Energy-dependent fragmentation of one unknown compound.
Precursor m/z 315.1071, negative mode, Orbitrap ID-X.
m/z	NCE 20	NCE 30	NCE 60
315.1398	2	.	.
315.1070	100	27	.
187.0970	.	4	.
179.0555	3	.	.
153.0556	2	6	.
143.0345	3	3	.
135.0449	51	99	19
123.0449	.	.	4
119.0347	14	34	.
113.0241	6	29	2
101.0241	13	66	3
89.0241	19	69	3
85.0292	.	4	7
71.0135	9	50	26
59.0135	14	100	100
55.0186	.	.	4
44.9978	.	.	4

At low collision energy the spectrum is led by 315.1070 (C14H19O8-); at high energy, 59.0135 (C2H3O2-) takes over.
How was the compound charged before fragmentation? [M-H]-. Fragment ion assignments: 135.0449 C8H7O2-, 119.0347 C4H7O4-, 113.0241 C5H5O3-, 101.0241 C4H5O3-, 89.0241 C3H5O3-, 71.0135 C3H3O2-, 59.0135 C2H3O2-. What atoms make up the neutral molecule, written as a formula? C14H20O8. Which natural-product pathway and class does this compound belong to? Shikimates and Phenylpropanoids; Phenylethanoids (C6-C2); Phenylethanoids. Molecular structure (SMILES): OCC1OC(OCCc2ccc(O)c(O)c2)C(O)C(O)C1O. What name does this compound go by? dopaol beta-D-glucoside. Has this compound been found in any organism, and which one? Sargentodoxa cuneata, Marchantia polymorpha, Aconitum napellus, among others.
